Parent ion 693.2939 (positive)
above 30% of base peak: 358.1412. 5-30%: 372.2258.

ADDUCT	[2M+Na]+
FORMULA	C21H21NO3
SMILES	COc1ccc(C(NC(=O)c2cc(C)oc2C)c2ccccc2)cc1
INSTRUMENT	Bruker timsTOF Pro 2
COLLISION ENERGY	40 eV
CCS	274.2
